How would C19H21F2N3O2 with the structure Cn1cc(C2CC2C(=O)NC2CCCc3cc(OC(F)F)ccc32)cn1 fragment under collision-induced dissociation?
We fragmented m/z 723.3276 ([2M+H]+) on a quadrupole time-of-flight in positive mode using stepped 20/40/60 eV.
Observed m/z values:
Short (up to 5%):
121.077
Medium (5 to 30%):
197.076; 294.162; 342.161
Tall (over 30%):
362.167
CCS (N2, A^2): 266.7
